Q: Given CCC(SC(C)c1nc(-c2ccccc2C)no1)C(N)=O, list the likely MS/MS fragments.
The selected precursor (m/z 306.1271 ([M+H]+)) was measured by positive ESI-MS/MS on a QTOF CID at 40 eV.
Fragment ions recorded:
101.0427:100 133.0773:34 116.0506:31
146.0644:12 173.1081:10 106.0657:9
159.0929:6 91.0548:6 118.0661:5
129.0376:4 67.0542:3 99.0268:3
